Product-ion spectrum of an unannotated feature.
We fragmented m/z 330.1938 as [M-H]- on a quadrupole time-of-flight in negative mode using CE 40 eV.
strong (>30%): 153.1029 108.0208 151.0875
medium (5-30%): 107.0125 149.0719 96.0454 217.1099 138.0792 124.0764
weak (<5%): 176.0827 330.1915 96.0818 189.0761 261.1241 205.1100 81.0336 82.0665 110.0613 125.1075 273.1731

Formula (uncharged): C17H25N5O2
Moieties: lactam, urea, piperidine, pyrazole
Structure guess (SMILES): N(C(=O)N1CCCC2C(=O)N(C)CC21)c1cnn(C(C)C2CC2)c1
